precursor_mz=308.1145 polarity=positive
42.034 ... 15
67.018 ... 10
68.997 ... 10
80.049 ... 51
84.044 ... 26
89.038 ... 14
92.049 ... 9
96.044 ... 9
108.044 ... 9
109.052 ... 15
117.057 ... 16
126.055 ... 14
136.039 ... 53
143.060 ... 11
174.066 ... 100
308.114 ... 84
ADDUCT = [M+H]+
NEUTRAL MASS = 307.1069
CANDIDATE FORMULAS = C9H18F4N3O2P (-0.2 ppm), C16H13N5O2 (+1.0 ppm), C11H16F3N5S (-2.0 ppm), C10H20F3NO4S (+2.3 ppm), C13H14FN5O3 (-2.7 ppm); 19 CHNOPSFCl formulas within 5 ppm
FORMULA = C16H13N5O2
FRAGMENTS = 109.052 C6H7NO+, 108.044 C6H6NO+, 96.044 C5H6NO+, 92.049 C6H6N+, 80.049 C5H6N+
SMILES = c1(-c2nc(-c3c4ccccc4nn3C)no2)ccn(C)c(=O)c1
INSTRUMENT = Orbitrap ID-X, MSn scans merged into one pseudo-MS2
COLLISION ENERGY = merged NCE 20/40/45/60
